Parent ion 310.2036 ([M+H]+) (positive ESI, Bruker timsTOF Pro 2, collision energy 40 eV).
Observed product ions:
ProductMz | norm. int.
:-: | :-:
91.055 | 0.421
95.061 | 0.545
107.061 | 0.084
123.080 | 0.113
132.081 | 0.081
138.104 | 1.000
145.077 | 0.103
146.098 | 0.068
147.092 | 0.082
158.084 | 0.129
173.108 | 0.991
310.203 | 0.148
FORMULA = C18H23N5
SMILES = CC(C)c1nccc(N2C3C=C(c4ccnn4C)CC2CC3)n1
